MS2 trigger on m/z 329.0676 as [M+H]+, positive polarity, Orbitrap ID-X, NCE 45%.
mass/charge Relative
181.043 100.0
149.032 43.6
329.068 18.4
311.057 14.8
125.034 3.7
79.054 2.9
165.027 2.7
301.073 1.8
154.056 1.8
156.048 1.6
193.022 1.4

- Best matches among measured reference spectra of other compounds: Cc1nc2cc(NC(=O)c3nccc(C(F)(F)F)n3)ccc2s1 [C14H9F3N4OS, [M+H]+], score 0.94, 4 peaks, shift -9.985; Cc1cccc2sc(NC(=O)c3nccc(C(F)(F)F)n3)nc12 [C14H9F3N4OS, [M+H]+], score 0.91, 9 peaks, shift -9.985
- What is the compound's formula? C13H11F3N4OS
- Assign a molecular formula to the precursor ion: C13H12F3N4OS+
- Structure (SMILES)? O=C(Nc1nc2c(s1)CCCC2)c1nccc(C(F)(F)F)n1
